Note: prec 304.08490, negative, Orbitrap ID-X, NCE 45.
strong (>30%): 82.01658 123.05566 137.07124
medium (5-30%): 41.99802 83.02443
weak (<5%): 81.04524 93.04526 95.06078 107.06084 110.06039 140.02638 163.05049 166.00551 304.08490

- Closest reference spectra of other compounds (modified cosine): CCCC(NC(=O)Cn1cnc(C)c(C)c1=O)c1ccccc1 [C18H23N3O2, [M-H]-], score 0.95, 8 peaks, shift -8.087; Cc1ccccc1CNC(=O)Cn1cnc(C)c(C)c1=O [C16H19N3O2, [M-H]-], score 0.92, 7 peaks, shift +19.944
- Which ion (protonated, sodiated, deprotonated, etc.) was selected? [M-H]-
- What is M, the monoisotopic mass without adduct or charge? 305.0931
- Elemental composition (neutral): C15H16ClN3O2
- Formula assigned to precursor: C15H15ClN3O2-
- Give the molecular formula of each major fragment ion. 163.05049 C8H7N2O2-, 41.99802 CNO-
- Any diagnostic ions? 41.99802 = cyanate
- Connectivity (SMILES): Cc1ccc(NC(=O)Cn2cnc(C)c(C)c2=O)cc1Cl
